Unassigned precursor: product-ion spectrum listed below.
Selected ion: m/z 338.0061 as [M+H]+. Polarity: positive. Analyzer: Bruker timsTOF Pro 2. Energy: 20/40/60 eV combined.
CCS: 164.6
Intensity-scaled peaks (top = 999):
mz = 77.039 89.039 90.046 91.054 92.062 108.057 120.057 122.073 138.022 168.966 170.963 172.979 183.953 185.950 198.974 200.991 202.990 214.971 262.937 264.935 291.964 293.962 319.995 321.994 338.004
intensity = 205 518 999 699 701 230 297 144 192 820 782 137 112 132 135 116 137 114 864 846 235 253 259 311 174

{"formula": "C11H16BrNO4S", "smiles": "COc1cc(C)c(Br)cc1S(=O)(=O)NCC(C)O"}
